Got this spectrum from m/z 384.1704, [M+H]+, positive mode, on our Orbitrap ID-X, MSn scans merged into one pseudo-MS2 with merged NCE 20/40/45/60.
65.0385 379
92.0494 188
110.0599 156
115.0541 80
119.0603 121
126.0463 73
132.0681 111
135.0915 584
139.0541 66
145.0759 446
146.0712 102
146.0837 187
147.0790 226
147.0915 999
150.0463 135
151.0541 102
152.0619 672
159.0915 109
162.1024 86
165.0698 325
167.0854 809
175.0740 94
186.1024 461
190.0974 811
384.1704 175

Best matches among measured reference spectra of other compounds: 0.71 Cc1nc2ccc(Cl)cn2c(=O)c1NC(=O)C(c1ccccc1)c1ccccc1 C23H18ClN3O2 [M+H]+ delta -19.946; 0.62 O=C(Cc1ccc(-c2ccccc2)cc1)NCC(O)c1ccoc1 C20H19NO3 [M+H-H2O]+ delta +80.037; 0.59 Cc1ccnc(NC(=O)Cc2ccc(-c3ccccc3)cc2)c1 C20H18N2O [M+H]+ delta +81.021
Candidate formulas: C24H21N3O2 (-0.7 ppm), C19H24F3N3S (-3.1 ppm), C11H26ClN9O2S (+3.3 ppm), C14H27F5NO3P (-4.6 ppm); 42 CHNOPSFCl formulas within 5 ppm
What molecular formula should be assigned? C24H21N3O2
Key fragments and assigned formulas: 190.0974 C10H12N3O+; 186.1024 C11H12N3+; 167.0854 C13H11+; 165.0698 C13H9+; 152.0619 C12H8+; 147.0915 C9H11N2+; 147.0790 C8H9N3+; 145.0759 C9H9N2+
Predicted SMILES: Cc1nc2cccc(C)n2c(=O)c1NC(=O)Cc1ccc(-c2ccccc2)cc1
